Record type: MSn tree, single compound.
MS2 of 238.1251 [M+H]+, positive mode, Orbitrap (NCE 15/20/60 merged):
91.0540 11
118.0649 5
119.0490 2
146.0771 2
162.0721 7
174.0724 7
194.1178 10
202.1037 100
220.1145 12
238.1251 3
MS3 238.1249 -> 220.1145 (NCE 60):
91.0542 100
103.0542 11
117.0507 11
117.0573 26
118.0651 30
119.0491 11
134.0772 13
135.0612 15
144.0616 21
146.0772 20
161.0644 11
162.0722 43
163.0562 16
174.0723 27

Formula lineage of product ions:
C11H17BNO4+ -(H2O)-> C11H15BNO3+
FORMULA: C11H16BNO4
CLASS: Benzenoids / Phenol ethers
SMILES: NCC1OB(O)c2c(OCCCO)cccc21
NAME: Epetraborole
